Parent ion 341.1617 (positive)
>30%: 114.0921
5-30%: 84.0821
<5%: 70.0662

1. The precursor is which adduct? [M+H]+
2. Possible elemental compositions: C18H20N4O3 (+2.6 ppm), C14H25FO8 (+3.2 ppm), C14H28O7S (-3.4 ppm), C16H30Cl2O3 (-8.2 ppm), C23H20N2O (-9.2 ppm); 48 CHNOPSFCl formulas within 10 ppm
3. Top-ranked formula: C18H20N4O3
4. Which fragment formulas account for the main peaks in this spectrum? 114.0921 C6H12NO+; 84.0821 C5H10N+; 70.0662 C4H8N+
5. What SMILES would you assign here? O=C(Nc1ccn(CCN2CCOCC2)n1)c1coc2ccccc12
6. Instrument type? Bruker timsTOF Pro 2
7. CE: 40 eV
8. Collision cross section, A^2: 180.8
